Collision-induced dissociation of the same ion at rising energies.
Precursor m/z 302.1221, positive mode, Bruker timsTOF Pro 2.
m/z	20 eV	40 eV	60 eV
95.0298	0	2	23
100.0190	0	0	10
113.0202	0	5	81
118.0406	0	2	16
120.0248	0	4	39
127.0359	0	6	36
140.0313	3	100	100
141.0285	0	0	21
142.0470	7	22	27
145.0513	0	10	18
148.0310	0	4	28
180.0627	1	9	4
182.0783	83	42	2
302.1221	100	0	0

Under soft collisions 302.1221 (C15H14F2N5+) leads; under hard collisions 140.0313 (C7H4F2N+) leads.
- Adduct: [M+H]+
- List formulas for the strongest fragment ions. 182.0783 C10H10F2N+, 145.0513 C7H5N4+, 142.0470 C7H6F2N+, 140.0313 C7H4F2N+, 127.0359 C7H5F2+, 120.0248 C7H3FN+, 118.0406 C6H4N3+, 113.0202 C6H3F2+
- What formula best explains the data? C15H13F2N5
- Compound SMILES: N#Cc1nccnc1NC1CCN(c2ccc(F)cc2F)C1
